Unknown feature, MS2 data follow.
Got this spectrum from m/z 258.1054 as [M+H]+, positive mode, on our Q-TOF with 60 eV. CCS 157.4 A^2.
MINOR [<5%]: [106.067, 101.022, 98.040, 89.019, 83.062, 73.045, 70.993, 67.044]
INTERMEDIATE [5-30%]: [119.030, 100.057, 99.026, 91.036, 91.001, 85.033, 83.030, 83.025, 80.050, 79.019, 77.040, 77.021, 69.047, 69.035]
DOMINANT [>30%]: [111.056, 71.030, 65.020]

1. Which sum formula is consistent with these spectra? C11H13F2N3O2
2. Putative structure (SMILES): Cc1noc(C2CN(C(=O)C3C(C)C3(F)F)C2)n1
